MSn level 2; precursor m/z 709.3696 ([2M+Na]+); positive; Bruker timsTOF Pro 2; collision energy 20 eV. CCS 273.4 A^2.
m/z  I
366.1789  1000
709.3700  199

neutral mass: 343.1896
formula: C19H25N3O3
